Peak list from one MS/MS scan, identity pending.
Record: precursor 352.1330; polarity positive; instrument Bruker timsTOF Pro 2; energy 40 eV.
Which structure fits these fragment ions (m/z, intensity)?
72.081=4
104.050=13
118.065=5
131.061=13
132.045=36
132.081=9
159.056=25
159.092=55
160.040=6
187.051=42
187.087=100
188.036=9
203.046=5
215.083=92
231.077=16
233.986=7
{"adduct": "[M+H]+", "formula": "C16H21N3O4S", "groups": "amide, phenol, sulfonamide, benzene ring, pyridine", "smiles": "CCNC(=O)c1cc(O)nc2ccc(S(=O)(=O)N(CC)CC)cc12"}
